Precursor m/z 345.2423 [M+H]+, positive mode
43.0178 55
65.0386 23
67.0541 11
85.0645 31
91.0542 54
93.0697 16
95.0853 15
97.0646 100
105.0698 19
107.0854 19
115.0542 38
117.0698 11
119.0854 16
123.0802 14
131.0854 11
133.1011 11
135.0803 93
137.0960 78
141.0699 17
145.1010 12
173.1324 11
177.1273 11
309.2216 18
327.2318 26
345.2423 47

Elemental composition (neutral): C22H32O3
Please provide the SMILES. CC(=O)C1CCC2C3CC(C)C4=CC(=O)CCC4(C)C3C(O)CC12C
Exam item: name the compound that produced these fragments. medrysone
Instrument: Orbitrap ID-X, MSn scans merged into one pseudo-MS2
CE: merged NCE 20/30/40/60
